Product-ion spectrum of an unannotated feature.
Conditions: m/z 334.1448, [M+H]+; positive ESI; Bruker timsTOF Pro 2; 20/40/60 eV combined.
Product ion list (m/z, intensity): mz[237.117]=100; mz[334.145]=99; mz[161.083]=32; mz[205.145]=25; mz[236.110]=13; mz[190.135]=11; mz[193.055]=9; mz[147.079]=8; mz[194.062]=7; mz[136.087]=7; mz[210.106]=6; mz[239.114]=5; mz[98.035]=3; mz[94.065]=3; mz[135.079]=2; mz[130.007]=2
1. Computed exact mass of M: 333.1372
2. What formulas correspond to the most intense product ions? 237.117 C11H17N4S+, 205.145 C11H17N4+, 193.055 C8H9N4S+, 161.083 C8H9N4+
3. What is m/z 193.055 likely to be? C8H9N4S+
4. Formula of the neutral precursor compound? C14H19N7OS
5. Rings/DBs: 9
6. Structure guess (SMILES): C(CCC)c1c(C)nc2nc(SCc3nc(=O)[nH][nH]3)nn2c1C
